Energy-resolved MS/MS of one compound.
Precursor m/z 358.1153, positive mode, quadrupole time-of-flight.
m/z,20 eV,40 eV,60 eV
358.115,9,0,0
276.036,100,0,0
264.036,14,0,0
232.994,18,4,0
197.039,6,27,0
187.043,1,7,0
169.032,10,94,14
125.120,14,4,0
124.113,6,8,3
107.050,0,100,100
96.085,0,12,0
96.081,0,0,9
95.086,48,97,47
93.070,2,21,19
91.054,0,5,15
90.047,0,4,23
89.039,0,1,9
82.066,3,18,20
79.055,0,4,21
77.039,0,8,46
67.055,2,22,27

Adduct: [M+H]+
Fragments: 276.036 C10H14NO4S2+; 264.036 C9H14NO4S2+; 232.994 C8H9O4S2+; 169.032 C8H9O2S+; 125.120 C8H15N+; 95.086 C7H11+; 93.070 C7H9+; 91.054 C7H7+
Formula: C16H23NO4S2
Smiles: O=S(C)(=O)c1ccc(C)c(S(=O)(=O)N(C)CC2CC=CCC2)c1
